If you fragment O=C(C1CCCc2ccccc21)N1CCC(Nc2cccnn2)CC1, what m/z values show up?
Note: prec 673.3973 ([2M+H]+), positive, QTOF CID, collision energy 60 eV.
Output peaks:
Intense	131.0862 [C10H11+]	179.1298 [C9H15N4+]	337.2037 [C20H25N4O+]
Moderate	84.0807 [C5H10N+]	96.0560 [C4H6N3+]	162.1037 [C9H12N3+]
Faint	82.0649 [C5H8N+]	98.0713
